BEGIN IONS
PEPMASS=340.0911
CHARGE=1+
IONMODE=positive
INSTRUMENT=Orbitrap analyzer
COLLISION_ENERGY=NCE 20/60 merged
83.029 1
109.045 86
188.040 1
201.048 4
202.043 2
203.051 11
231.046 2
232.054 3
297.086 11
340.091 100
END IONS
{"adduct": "[M+H]+", "candidate_formulas": "C18H14FN3OS (-1.0 ppm), C8H19ClFN3O8 (-1.9 ppm), C11H14N7O4P (-2.0 ppm), C14H17ClF3NO3 (-3.2 ppm), C15H15F2N3O2S (-4.4 ppm); 41 CHNOPSFCl formulas within 5 ppm", "formula": "C18H14FN3OS", "precursor_ion": "C18H15FN3OS+", "diagnostic_ions": "109.045 = fluorobenzyl", "groups": "benzene ring, pyridine, thiophene, pyrimidine, aryl fluoride", "smiles": "Cc1cc(C)c2c(n1)sc1c(=O)n(Cc3ccc(F)cc3)cnc12"}
